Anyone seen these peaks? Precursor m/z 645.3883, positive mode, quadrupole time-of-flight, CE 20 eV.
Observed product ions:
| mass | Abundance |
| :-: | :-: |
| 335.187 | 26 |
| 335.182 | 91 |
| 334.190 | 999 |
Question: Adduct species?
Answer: [2M+Na]+
Question: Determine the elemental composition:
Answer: C19H25N3O
